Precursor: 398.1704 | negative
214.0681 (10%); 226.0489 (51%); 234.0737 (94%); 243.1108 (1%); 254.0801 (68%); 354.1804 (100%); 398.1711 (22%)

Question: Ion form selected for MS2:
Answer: [M-H]-
Question: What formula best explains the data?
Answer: C19H24F3N3O3
Question: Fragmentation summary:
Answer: 354.1804 C18H23F3N3O-; 254.0801 C13H11F3NO-; 234.0737 C13H10F2NO-; 226.0489 C11H7F3NO-
Question: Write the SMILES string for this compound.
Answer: CN1CCN(c2ccc(C(F)(F)F)cc2CNC(=O)C2(C(=O)O)CCC2)CC1
Question: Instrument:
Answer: Bruker timsTOF Pro 2
Question: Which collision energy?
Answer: 20 eV
Question: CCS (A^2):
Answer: 193.2
